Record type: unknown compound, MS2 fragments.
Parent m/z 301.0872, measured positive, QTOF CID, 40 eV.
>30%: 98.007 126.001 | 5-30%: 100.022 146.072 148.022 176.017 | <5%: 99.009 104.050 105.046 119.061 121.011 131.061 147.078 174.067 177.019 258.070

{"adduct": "[M+H]+", "formula": "C13H12N6OS", "name": "2-methyl-N-[3-(5-methyl-1H-1,2,3,4-tetrazol-1-yl)phenyl]-1,3-thiazole-5-carboxamide", "smiles": "Cc1ncc(C(=O)Nc2cccc(-n3nnnc3C)c2)s1"}
